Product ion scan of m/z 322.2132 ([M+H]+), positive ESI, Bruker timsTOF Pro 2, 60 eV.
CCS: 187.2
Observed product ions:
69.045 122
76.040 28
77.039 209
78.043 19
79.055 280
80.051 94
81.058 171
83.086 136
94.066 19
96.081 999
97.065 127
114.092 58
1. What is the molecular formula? C17H27N3O3
2. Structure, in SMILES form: CC1(OCC(=O)NC2CC(Cn3ccnc3)CC2O)CCCC1
